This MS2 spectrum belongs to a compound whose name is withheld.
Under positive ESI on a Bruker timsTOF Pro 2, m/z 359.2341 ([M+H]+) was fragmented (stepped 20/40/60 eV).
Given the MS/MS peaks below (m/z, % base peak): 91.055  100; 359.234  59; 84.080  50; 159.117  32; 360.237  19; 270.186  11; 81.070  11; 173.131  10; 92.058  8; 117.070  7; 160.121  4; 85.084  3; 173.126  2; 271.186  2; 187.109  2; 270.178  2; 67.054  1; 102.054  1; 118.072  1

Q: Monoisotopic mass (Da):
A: 358.2256
Q: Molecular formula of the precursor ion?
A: C21H31N2O3+
Q: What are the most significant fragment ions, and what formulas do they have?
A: 270.186 C18H24NO+, 159.117 C12H15+, 117.070 C9H9+, 91.055 C7H7+, 84.080 C5H10N+, 81.070 C6H9+
Q: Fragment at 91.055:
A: C7H7+
Q: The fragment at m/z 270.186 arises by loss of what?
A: C3H7NO2
Q: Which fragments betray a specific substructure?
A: 91.055 = benzyl/tropylium; 84.080 = tetrahydropyridinium (piperidine type)
Q: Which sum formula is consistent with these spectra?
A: C21H30N2O3
Q: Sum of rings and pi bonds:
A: 8
Q: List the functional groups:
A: carboxylic acid; amide; tertiary amine; benzene ring; piperidine
Q: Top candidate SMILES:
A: CN(CC(=O)O)C1CCN(C(=O)C2CCC(c3ccccc3)CC2)CC1
